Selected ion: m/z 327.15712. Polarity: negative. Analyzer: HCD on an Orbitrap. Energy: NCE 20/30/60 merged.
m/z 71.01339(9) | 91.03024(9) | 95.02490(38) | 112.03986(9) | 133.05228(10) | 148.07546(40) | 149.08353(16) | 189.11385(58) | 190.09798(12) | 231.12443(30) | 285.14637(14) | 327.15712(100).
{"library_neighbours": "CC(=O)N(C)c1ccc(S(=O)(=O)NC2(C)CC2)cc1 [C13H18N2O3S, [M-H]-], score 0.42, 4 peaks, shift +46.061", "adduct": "[M-H]-", "neutral_mass": "328.1648", "formula": "C16H20N6O2", "fragments": "231.12443 C12H15N4O-, 189.11385 C10H13N4-, 95.02490 C4H3N2O-", "groups": "amide; pyrazole; pyrimidine", "smiles": "CC(=O)N1CC(C(=O)Nc2cc(C(C)C)nn2-c2ncccn2)C1"}
